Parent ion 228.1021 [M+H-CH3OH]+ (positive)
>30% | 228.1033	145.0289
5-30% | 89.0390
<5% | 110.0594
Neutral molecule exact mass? 259.1208. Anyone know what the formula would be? C15H17NO3. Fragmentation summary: 145.0289 C9H5O2+, 110.0594 C6H8NO+, 89.0390 C7H5+. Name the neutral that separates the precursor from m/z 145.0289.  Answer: C5H9N. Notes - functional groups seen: amide; methoxy; benzene ring; piperidine; furan. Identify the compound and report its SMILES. COC1CCCN(C(=O)c2cc3ccccc3o2)C1. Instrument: Bruker timsTOF Pro 2. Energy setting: stepped 20/40/60 eV. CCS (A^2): 147.8.
